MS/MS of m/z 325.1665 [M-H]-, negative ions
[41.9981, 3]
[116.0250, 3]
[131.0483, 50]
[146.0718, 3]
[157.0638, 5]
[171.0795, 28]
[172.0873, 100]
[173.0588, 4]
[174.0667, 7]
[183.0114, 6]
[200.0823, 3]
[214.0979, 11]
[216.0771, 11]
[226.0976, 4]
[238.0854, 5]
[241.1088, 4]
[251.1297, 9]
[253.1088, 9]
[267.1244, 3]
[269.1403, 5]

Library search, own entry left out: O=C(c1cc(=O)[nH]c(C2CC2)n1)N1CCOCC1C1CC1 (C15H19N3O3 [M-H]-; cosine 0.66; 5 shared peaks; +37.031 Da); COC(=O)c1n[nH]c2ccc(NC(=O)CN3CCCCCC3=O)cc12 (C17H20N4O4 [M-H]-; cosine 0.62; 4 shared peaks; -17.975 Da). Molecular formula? C18H22N4O2. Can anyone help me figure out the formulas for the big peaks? 216.0771 C11H10N3O2-; 214.0979 C12H12N3O-; 172.0873 C10H10N3-; 171.0795 C10H9N3-; 131.0483 C7H5N3-. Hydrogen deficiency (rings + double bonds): 10. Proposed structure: O=C(c1ccnc2nc(CC3CC3)[nH]c12)N1CCOCC12CCC2. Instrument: Orbitrap ID-X. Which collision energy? NCE 60.
